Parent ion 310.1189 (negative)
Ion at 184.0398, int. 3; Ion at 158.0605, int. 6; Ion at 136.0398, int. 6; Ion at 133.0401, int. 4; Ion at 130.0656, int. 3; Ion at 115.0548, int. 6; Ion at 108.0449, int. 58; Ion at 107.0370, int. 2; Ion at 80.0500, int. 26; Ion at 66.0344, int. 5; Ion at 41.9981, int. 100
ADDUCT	[M-H]-
FORMULA	C17H17N3O3
FRAGMENTS	158.0605 C10H8NO-, 136.0398 C7H6NO2-, 133.0401 C7H5N2O-, 115.0548 C9H7-, 108.0449 C6H6NO-, 80.0500 C5H6N-, 66.0344 C4H4N-, 41.9981 CNO-
SMILES	O=C(N)C1Cc2ccccc2CN1C(=O)c1cc(C)[nH]c(=O)c1
INSTRUMENT	Orbitrap ID-X
COLLISION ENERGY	60% (normalized)
